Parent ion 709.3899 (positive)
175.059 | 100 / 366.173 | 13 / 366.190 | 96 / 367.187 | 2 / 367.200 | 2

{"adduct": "[2M+Na]+", "neutral_mass": "343.2008", "formula": "C18H25N5O2", "smiles": "CCn1cnnc1CNC(=O)N1CCOC(CCc2ccccc2)C1", "instrument": "Bruker timsTOF Pro 2", "collision_energy": "60 eV", "ccs": "264.1"}
